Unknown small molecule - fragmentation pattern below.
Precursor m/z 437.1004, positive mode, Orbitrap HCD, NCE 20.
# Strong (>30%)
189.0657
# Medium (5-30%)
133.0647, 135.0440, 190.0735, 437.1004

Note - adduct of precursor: [M+H]+
What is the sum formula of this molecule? C22H17ClN4O4
Which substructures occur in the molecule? amide; methoxy; benzene ring; pyridine; aryl chloride
Elucidated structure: COc1ccc(-c2nnc(COc3ccc(NC(=O)c4cccnc4Cl)cc3)o2)cc1
Compound: 2-CHLORO-N-(4-{[5-(4-METHOXYPHENYL)-1,3,4-OXADIAZOL-2-YL]METHOXY}PHENYL)PYRIDINE-3-CARBOXAMIDE
